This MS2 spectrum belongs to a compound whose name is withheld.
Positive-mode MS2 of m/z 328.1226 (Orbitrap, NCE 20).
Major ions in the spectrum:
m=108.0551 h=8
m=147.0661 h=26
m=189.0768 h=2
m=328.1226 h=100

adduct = [M+H]+
formula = C16H17N5OS
rdbe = 11
smiles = CSc1ccc(NC(=O)CCNc2cnc3cnccn23)cc1
name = 3-({IMIDAZO[1,2-A]PYRAZIN-3-YL}AMINO)-N-[4-(METHYLSULFANYL)PHENYL]PROPANAMIDE
